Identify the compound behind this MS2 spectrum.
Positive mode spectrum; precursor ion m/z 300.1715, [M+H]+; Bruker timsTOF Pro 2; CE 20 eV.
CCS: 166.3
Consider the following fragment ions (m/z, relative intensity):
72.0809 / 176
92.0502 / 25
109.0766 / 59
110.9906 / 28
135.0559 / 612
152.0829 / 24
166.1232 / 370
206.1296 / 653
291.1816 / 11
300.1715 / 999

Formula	C17H21N3O2
Groups	urea; benzene ring; pyridine
Name	1-(2-phenoxybutyl)-3-[(pyridin-3-yl)methyl]urea
Smiles	c1ccccc1OC(CC)CNC(=O)NCc1cccnc1
